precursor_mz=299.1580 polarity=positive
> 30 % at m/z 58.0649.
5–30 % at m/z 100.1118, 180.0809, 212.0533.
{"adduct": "[M+H]+", "candidate_formulas": "C18H22N2S (+1.2 ppm), C17H24ClFO (+2.5 ppm), C8H23N6O4P (-3.7 ppm); 14 CHNOPSFCl formulas within 5 ppm", "formula": "C18H22N2S", "diagnostic_ions": "58.0649 = dimethyliminium", "smiles": "CC(CN(C)C)CN1c2ccccc2Sc2ccccc21", "name": "trimeprazine", "instrument": "Orbitrap ID-X", "collision_energy": "60% (normalized)"}
